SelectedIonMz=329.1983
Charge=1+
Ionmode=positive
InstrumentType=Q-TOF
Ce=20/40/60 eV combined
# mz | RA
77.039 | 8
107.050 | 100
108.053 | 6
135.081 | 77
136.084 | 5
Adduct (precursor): [M+H]+. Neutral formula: C18H24N4O2. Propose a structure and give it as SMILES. CCOc1ccc(CN2CCN(C(=O)c3cn[nH]c3C)CC2)cc1.
